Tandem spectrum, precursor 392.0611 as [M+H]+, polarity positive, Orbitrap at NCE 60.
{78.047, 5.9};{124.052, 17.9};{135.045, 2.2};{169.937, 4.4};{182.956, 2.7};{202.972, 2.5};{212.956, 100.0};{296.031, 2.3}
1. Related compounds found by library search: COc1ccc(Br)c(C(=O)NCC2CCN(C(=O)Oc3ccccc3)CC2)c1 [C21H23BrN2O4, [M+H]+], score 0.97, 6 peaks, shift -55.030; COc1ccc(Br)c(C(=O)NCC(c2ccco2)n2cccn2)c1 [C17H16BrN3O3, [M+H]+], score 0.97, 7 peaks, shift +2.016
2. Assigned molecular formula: C17H18BrN3O3
3. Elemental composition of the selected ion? C17H19BrN3O3+
4. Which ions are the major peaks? 212.956 C8H6BrO2+; 169.937 C6H3BrO+; 78.047 C6H6+
5. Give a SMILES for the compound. COc1ccc(Br)c(C(=O)N2CCCC(Oc3ccncn3)C2)c1
